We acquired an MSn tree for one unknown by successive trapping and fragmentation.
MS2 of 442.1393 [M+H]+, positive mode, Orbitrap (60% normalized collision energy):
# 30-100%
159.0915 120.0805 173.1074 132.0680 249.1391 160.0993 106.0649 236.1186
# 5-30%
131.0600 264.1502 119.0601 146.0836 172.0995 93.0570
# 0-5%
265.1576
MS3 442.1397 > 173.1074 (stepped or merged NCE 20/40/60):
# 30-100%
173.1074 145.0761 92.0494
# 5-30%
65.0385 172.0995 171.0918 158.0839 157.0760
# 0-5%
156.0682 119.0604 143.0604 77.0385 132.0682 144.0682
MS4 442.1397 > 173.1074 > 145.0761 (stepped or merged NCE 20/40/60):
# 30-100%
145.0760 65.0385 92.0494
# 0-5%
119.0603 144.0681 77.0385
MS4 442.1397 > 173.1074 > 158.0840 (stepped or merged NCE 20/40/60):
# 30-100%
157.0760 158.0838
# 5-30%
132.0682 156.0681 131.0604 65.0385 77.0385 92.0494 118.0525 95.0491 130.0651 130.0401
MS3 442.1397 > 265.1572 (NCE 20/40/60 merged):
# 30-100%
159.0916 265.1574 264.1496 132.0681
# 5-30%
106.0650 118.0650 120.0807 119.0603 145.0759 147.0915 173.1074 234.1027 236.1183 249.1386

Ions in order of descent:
C23H22F2N3O2S+ -(C12H9F2NO2S)-> C11H13N2+ -(C2H4)-> C9H9N2+
C23H22F2N3O2S+ -(C12H9F2NO2S)-> C11H13N2+ -(CH3)-> C10H10N2+
C23H22F2N3O2S+ -(C6H3F2O2S)-> C17H19N3+
Which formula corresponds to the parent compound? C23H21F2N3O2S
Report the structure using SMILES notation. CCn1c(CCc2ccccc2NS(=O)(=O)c2cc(F)ccc2F)nc2ccccc21
Putative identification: N-{2-[2-(1-ETHYL-1H-1,3-BENZODIAZOL-2-YL)ETHYL]PHENYL}-2,5-DIFLUOROBENZENE-1-SULFONAMIDE
